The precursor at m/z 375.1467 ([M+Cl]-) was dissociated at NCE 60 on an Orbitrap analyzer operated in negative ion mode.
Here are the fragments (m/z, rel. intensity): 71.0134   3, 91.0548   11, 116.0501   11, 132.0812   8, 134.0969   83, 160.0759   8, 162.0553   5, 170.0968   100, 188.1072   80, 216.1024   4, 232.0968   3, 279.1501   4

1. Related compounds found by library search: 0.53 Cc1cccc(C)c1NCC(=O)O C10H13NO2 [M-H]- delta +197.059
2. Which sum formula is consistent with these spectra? C20H24N2O3
3. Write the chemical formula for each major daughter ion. 188.1072 C12H14NO-; 170.0968 C12H12N-; 162.0553 C9H8NO2-; 160.0759 C10H10NO-; 134.0969 C9H12N-; 132.0812 C9H10N-; 116.0501 C8H6N-; 91.0548 C7H7-
4. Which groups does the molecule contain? carboxylic acid; amide; secondary amine; benzene ring
5. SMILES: CCc1cccc(C)c1NC(=O)CC(NCc1ccccc1)C(=O)O
